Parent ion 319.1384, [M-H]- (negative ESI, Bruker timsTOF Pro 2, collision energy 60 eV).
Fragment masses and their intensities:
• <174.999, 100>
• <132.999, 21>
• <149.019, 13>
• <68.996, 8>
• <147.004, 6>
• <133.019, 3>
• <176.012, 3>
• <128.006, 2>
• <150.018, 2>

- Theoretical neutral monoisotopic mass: 320.1460
- Which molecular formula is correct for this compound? C13H19F3N4O2
- Assign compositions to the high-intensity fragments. 68.996 CF3-
- Please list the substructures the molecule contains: alcohol, urea, pyrazole, trifluoromethyl
- Annotation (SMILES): Cn1cc(NC(=O)N(CC(C)(C)O)C2CC2)c(C(F)(F)F)n1
